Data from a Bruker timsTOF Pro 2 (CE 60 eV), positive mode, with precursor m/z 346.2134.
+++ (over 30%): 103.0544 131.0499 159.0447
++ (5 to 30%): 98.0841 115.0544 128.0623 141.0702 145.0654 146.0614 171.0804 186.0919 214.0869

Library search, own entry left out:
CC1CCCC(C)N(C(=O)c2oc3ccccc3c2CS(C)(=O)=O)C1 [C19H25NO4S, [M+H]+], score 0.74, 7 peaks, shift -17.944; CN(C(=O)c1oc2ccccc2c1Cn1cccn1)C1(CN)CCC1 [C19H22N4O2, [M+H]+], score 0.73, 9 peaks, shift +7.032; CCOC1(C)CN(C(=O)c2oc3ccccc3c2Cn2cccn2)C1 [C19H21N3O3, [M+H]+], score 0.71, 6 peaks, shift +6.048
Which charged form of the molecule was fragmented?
[M+H]+
Molecule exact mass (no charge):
345.2052
Formula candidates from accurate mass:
C19H27N3O3 (+2.6 ppm), C13H29F2N3O5 (-4.1 ppm), C17H24FN7 (-4.6 ppm), C13H28N7O2P (+5.5 ppm); 27 CHNOPSFCl formulas within 10 ppm
Best-fit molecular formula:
C19H27N3O3
Give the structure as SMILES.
COCc1c(C(=O)NC(C)CN2CCN(C)CC2)oc2ccccc12
